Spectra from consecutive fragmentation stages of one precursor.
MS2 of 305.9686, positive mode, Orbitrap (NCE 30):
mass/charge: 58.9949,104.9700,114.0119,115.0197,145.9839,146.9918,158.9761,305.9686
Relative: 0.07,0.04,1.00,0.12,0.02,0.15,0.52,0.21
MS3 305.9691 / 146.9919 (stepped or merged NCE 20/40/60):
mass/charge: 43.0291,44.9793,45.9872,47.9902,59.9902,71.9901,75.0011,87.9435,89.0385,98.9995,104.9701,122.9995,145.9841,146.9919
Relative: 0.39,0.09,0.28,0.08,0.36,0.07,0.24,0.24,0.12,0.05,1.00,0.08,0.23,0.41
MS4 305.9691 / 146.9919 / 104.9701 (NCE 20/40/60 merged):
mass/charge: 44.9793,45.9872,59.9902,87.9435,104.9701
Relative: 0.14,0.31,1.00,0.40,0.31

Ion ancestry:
C10H10Cl2N3S2+, minus C7H5Cl2 gives C3H5N3S2+, minus CH2N2 gives C2H3NS2+
adduct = [M+H]+
formula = C10H9Cl2N3S2
smiles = Nc1nnc(CSCc2ccc(Cl)cc2Cl)s1
